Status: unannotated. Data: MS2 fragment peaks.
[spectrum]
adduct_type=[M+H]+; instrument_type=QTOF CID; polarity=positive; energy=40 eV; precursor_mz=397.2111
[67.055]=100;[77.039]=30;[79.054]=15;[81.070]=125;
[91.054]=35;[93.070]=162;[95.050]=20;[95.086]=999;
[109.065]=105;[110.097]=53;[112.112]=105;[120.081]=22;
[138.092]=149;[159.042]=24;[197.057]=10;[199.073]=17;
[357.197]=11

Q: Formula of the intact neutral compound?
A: C21H27F3N2O2
Q: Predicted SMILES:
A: O=C(NCC1(c2cccc(C(F)(F)F)c2)CCOCC1)N1CCC2(CCC2)C1
